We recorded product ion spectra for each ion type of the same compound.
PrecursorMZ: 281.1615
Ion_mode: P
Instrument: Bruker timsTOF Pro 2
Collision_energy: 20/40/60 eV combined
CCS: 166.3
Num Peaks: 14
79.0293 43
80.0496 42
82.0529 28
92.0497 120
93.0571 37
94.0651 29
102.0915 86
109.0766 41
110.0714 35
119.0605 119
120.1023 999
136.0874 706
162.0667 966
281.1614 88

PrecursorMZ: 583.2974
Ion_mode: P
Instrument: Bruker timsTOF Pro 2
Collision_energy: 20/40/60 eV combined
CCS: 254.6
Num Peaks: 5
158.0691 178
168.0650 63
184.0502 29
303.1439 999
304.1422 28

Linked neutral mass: 280.1542 from 281.1615 as [M+H]+; 280.1541 from 583.2974 as [2M+Na]+
Formula	C13H20N4O3
Fragments	from the [2M+Na]+ precursor, 303.1439 C13H20N4NaO3+; 158.0691 C7H9N3Na+
Name	1-(6-cyclopropylpyridazin-3-yl)-3-[3-hydroxy-2-(hydroxymethyl)-2-methylpropyl]urea
Smiles	CC(CO)(CO)CNC(=O)Nc1ccc(C2CC2)nn1
